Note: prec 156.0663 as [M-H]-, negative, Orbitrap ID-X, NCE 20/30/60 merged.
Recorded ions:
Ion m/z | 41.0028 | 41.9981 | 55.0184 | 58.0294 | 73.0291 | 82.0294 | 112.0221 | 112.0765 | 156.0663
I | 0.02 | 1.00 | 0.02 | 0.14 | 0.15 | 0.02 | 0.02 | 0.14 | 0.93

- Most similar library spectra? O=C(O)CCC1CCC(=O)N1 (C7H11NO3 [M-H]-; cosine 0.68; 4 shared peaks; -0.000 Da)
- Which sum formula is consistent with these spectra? C7H11NO3
- Substance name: 2-(5-oxopyrrolidin-2-yl)propanoic acid
- Tentative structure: CC(C(=O)O)C1CCC(=O)N1
